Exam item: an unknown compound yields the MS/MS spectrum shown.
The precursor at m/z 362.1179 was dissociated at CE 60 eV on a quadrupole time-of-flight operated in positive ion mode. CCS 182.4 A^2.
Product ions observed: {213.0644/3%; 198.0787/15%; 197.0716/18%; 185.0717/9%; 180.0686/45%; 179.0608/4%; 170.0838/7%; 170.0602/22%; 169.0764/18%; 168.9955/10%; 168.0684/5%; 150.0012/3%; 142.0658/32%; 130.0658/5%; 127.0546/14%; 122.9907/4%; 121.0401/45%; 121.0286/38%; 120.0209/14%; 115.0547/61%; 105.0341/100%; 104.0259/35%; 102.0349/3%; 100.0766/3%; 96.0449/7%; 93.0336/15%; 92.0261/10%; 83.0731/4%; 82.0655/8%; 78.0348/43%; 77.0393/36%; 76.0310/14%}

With [M+H]+ as the ion type, we get M = 362.1179 - 1.0073 = 361.1106.
My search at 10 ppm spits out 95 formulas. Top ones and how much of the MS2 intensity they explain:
C17H17ClFN5O +0.2 ppm, 99%
C16H17FN5O2P +0.6 ppm, 99%
C12H14F3N7O3 -1.1 ppm, 99%
C15H13F2N7O2 +2.1 ppm, 99%
C17H19N3O4S +2.8 ppm, 100%
C17H19N3O4S explains the most fragment signal, so it is taken as the formula (+2.8 ppm, 10 rings plus double bonds).
Fragment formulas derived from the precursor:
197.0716 C12H9N2O+, loss of C5H11NO3S
169.0764 C11H9N2+, loss of C6H11NO4S
121.0401 C6H5N2O+, loss of C11H15NO3S
105.0341 C7H5O+, loss of C10H15N3O3S; benzoyl
78.0348 C5H4N+, loss of C12H16N2O4S
77.0393 C6H5+, loss of C11H15N3O4S; phenyl
76.0310 C6H4+, loss of C11H16N3O4S
Bond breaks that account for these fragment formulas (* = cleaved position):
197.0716 *c1cccc(C(=O)Nc2ccccn2)c1
121.0401 *C(=O)Nc1ccccn1
105.0341 *C(=O)c1cccc(*)c1
78.0348 *c1ccccn1
We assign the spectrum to 3-[(3-hydroxypiperidin-1-yl)sulfonyl]-N-(pyridin-2-yl)benzamide, formula C17H19N3O4S, SMILES O=C(Nc1ccccn1)c1cccc(S(=O)(=O)N2CCCC(O)C2)c1.
